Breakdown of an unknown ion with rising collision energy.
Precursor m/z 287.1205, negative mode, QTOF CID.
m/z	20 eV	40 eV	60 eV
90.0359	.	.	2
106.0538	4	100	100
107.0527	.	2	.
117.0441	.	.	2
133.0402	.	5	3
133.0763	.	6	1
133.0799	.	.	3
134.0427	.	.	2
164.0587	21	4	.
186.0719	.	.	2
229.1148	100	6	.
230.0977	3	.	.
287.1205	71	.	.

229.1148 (C14H14FN2-) rules the low-energy spectrum, and 106.0538 (C6H6N2-) rules the high-energy one.
ADDUCT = [M-H]-
FRAGMENTS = 229.1148 C14H14FN2-; 164.0587 C8H8N2O2-; 106.0538 C6H6N2-
FORMULA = C16H17FN2O2
SMILES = CC(Nc1cccc(NC(=O)CO)c1)c1cccc(F)c1
NAME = N-(3-{[1-(3-fluorophenyl)ethyl]amino}phenyl)-2-hydroxyacetamide
